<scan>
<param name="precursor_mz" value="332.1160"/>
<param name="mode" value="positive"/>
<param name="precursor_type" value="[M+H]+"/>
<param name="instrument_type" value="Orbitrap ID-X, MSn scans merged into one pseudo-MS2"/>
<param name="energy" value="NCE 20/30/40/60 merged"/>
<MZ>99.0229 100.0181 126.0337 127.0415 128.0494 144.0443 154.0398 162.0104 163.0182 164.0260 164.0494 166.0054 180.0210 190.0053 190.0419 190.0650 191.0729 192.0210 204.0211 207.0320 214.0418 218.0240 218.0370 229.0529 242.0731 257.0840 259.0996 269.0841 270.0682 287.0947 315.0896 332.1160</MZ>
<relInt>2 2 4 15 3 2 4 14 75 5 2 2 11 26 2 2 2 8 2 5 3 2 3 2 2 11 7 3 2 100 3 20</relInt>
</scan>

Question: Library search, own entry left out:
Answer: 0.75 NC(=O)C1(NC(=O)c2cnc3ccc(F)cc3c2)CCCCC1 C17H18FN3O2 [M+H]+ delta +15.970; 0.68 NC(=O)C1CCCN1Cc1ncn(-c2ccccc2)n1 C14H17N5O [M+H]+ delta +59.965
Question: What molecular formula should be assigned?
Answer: C17H18ClN3O2
Question: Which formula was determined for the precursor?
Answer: C17H19ClN3O2+
Question: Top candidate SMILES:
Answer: n1cccc2c(C(=O)NC3(C(N)=O)CCCCC3)ccc(Cl)c12
Question: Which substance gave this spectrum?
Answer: N-(1-carbamoylcyclohexyl)-8-chloroquinoline-5-carboxamide
